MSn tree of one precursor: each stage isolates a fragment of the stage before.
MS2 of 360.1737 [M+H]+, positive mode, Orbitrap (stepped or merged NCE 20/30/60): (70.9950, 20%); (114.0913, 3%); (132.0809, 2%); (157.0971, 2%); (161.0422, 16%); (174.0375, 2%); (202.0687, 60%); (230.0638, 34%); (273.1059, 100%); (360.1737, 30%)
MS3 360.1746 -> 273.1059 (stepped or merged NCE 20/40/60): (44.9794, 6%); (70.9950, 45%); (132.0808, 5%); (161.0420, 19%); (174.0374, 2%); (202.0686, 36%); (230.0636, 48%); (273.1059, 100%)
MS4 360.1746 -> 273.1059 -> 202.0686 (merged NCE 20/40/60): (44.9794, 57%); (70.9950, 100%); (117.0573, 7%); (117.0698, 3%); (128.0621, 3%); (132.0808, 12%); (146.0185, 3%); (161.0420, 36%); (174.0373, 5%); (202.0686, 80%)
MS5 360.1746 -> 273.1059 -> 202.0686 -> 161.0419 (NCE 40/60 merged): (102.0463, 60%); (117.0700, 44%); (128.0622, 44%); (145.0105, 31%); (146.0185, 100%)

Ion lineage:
C19H26N3O2S+ -(C4H9NO)-> C15H17N2OS+ -(C3H5NO)-> C12H12NS+ -(C2H3N)-> C10H9S+
{"formula": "C19H25N3O2S", "smiles": "s1c(-c2ccc(CC)cc2)nc(C)c1C(=O)NCCN1CCOCC1"}
